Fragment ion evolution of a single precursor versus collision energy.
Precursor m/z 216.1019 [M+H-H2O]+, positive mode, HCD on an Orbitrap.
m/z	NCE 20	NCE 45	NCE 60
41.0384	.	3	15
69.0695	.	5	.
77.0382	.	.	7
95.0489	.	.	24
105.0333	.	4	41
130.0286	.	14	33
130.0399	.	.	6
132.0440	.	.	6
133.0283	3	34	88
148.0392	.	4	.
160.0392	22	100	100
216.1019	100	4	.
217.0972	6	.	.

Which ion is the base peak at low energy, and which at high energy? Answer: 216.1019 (C13H14NO2+) and 160.0392 (C9H6NO2+), respectively.
Determine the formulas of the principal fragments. 160.0392 C9H6NO2+, 133.0283 C8H5O2+, 130.0286 C8H4NO+, 105.0333 C7H5O+, 95.0489 C6H7O+, 41.0384 C3H5+. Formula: C13H15NO3. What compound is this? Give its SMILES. O=C(O)c1ccccc1C(=O)N1CCCCC1.
